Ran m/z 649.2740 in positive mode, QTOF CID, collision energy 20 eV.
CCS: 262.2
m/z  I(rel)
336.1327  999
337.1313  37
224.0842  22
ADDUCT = [2M+Na]+
NEUTRAL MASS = 313.1426
FORMULA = C17H19N3O3
FRAGMENTS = 336.1327 C17H19N3NaO3+
SMILES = O=C(O)C(C)(NC(=O)c1cnn(-c2ccccc2C)c1)C1CC1
